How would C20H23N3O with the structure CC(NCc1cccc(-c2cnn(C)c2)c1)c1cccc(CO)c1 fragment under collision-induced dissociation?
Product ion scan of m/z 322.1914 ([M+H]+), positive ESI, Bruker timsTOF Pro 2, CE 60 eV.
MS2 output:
77.040; 33 C6H5+
79.055; 30 C6H7+
91.055; 35 C7H7+
103.055; 48 C8H7+
105.071; 100 C8H9+
115.055; 48 C9H7+
117.070; 41 C9H9+
127.055; 3 C10H7+
128.062; 4 C10H8+
129.058; 4 C9H7N+
130.066; 13 C9H8N+
135.081; 6 C9H11O+
143.074; 5
144.081; 7 C10H10N+
155.061; 25 C10H7N2+
171.093; 24 C11H11N2+
